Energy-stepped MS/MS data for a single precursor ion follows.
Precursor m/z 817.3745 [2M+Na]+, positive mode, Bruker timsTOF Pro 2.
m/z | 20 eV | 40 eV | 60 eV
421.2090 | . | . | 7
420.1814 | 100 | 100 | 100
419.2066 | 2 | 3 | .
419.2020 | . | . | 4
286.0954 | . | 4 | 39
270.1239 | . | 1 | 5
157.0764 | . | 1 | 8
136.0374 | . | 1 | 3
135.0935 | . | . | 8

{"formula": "C21H24FN5O2", "smiles": "O=C(CCc1nc(-c2ccc(C)c(F)c2)no1)N(C)C1CCCc2c1cnn2C"}
